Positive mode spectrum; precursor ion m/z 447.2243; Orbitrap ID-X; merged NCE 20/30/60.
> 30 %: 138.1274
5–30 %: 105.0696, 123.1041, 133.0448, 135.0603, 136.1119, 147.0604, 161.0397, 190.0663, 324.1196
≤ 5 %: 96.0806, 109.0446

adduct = [M+H-H2O]+
precursor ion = C28H29F2N2O+
fragments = 324.1196 C20H16F2NO+, 138.1274 C9H16N+, 136.1119 C9H14N+
diagnostic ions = 109.0446 = fluorobenzyl
formula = C28H30F2N2O2
rdbe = 14
smiles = CC1(C)C=C(CN2CC(=Cc3ccc(F)cc3)C(=O)C(=Cc3ccc(F)cc3)C2)C(C)(C)N1O
